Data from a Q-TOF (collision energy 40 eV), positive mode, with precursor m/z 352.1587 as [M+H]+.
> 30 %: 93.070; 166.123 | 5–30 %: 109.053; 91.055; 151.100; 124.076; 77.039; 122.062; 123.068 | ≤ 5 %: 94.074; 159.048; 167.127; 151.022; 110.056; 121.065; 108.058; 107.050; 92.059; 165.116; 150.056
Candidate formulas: C11H22F5N5S (-0.5 ppm), C18H25NO4S (+2.8 ppm), C13H23ClF5N3 (+3.9 ppm); 53 CHNOPSFCl formulas within 10 ppm
Write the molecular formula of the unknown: C18H25NO4S
Precursor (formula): C18H26NO4S+
Key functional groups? amide, sulfone, benzene ring
Tentative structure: CC(C)Oc1ccc(N(C)C(=O)C2CC23CCS(=O)(=O)CC3)cc1
